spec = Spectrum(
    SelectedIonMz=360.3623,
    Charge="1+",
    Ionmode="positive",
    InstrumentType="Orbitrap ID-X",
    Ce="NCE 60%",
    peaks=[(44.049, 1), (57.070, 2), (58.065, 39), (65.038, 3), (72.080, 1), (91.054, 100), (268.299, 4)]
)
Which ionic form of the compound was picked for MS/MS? [M]+
Neutral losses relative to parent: C7H8 (toluene) to 268.299
Molecular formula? C25H46N+
Deduced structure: CCCCCCCCCCCCCCCC[N+](C)(C)Cc1ccccc1
Exam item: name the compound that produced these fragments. Cetalkonium
